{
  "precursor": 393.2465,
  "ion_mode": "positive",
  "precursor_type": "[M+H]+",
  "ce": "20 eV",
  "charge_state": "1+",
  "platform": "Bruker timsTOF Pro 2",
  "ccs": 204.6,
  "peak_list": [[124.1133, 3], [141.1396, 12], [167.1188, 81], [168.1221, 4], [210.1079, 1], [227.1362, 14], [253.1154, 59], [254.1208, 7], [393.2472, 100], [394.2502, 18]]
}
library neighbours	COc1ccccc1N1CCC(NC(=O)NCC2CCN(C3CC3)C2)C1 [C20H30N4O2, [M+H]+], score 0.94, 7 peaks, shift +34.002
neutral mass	392.2388
formula	C21H30F2N4O
fragments	253.1154 C13H15F2N2O+, 227.1362 C12H17F2N2+, 167.1188 C9H15N2O+
smiles	O=C(NC1CCN(Cc2ccc(F)c(F)c2)CC1)NC1CCN(C2CC2)CC1
name	1-(1-cyclopropylpiperidin-4-yl)-3-{1-[(3,4-difluorophenyl)methyl]piperidin-4-yl}urea
